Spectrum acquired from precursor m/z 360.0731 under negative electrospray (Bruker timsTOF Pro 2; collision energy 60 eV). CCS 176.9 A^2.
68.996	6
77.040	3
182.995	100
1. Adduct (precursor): [M-H]-
2. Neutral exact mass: 361.0805
3. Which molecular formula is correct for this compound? C15H15ClF3N3O2
4. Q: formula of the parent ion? C15H14ClF3N3O2-
5. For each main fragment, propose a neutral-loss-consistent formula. 182.995 C5H3ClF3N2-; 77.040 C6H5-; 68.996 CF3-
6. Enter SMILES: Cc1c(Cl)c(C(F)(F)F)nn1CC(=O)NCc1ccccc1CO
